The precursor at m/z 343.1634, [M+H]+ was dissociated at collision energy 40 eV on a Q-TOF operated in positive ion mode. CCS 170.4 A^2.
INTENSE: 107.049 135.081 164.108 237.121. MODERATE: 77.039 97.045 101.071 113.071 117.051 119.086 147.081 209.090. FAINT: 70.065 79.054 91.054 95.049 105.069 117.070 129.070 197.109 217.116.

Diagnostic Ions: 77.039 = phenyl
Formula: C17H21F3N2O2
Rdbe: 7
Smiles: CC1COc2ccccc2CN1C(=O)NCC1(C(F)(F)F)CCC1
